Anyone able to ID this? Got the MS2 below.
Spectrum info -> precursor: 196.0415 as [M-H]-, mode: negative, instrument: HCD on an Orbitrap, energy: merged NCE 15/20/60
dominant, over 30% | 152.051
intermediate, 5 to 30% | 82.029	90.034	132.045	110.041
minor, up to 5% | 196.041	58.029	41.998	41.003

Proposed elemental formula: C9H8FNO3. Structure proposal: CC(=O)Nc1ccc(F)c(C(=O)O)c1. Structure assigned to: 5-acetamido-2-fluorobenzoic acid.
